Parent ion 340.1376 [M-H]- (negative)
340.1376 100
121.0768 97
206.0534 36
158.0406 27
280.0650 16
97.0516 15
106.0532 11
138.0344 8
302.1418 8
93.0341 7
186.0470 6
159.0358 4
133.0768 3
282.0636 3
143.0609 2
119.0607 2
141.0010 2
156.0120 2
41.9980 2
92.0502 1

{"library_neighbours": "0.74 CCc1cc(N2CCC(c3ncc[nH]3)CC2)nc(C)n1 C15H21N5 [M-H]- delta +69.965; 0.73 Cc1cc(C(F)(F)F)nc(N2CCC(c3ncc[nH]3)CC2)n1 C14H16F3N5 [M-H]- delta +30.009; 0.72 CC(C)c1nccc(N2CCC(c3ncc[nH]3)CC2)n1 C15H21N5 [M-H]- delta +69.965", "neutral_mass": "341.1452", "formula": "C18H17F2N5", "precursor_ion": "C18H16F2N5-", "smiles": "Fc1cccc(F)c1-c1ccc(N2CCC(c3ncc[nH]3)CC2)nn1", "instrument": "Orbitrap ID-X", "collision_energy": "NCE 20/45/60 merged"}
